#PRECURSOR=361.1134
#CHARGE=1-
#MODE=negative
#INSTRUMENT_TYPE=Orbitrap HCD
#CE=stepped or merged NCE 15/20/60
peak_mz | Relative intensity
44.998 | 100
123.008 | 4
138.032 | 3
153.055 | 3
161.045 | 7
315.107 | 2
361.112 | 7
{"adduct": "[M+HCOO]-", "formula": "C14H20O8", "precursor_ion": "C15H21O10-", "fragments": "161.045 C6H9O5-; 123.008 C6H3O3-; 44.998 CHO2-", "class": "Carbohydrates and carbohydrate conjugates", "smiles": "COc1ccc(OC2OC(CO)C(O)C(O)C2O)cc1OC", "name": "3,4-Dimethoxyphenyl beta-D-glucoside", "main_family": "Pinaceae"}
